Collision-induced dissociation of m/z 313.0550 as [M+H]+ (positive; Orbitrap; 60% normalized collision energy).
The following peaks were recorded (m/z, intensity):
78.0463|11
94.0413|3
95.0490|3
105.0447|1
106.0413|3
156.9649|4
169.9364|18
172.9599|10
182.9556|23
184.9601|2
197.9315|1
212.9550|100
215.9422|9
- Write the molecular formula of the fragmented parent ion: C13H18BrN2O2+
- Empirical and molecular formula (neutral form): C13H17BrN2O2
- Annotated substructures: amide; methoxy; tertiary amine; benzene ring; piperazine; aryl bromide
- In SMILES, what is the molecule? c1cc(Br)cc(C(=O)N2CCN(C)CC2)c1OC
